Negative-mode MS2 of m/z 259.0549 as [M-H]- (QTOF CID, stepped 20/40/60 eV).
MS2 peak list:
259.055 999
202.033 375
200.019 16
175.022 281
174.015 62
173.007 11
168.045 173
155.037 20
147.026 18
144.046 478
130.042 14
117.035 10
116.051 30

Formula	C13H12N2O2S
Smiles	CNC(=O)c1cnc(C=Cc2cccc(O)c2)s1
